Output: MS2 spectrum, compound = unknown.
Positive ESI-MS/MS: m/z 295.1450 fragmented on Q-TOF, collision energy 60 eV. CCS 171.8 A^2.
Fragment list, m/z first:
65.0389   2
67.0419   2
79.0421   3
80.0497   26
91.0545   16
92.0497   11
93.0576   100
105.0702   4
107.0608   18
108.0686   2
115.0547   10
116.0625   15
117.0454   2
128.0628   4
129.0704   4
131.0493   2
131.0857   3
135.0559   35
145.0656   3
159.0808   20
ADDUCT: [M+H]+
PRECURSOR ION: C18H19N2O2+
FORMULA: C18H18N2O2
SMILES: Cc1cc(C)c2c(CC(=O)NCc3ccncc3)coc2c1
